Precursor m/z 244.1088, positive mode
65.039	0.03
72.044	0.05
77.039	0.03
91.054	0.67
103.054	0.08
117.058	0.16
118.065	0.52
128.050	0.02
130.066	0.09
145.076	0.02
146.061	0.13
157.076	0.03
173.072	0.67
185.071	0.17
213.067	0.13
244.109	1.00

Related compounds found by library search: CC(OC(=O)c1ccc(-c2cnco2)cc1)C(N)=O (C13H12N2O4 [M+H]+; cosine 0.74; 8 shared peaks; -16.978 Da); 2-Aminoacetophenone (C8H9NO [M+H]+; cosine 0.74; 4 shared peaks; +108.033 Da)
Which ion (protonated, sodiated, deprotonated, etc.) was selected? [M+H]+
Q: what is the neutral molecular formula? C13H13N3O2
Exercise: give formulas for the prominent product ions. 213.067 C12H9N2O2+, 185.071 C11H9N2O+, 173.072 C10H9N2O+
Substructure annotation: amide; benzene ring; pyrimidine
In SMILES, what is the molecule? CNC(=O)Cn1cncc(-c2ccccc2)c1=O
MS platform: Bruker timsTOF Pro 2
Which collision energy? stepped 20/40/60 eV
CCS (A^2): 157.1
